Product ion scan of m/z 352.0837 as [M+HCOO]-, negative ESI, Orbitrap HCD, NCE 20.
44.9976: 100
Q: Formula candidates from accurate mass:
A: C11H10F5N5 (-0.5 ppm), C6H16F3N7S2 (-1.9 ppm), C9H15FN5O4P (+3.0 ppm), C8H17ClF3N5S (+3.2 ppm), C18H13NO4 (+3.4 ppm); 25 CHNOPSFCl formulas within 5 ppm
Q: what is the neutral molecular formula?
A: C11H10F5N5
Q: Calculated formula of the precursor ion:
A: C12H11F5N5O2-
Q: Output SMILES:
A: FC1(F)CCN(c2ccc3nnc(C(F)(F)F)n3n2)CC1
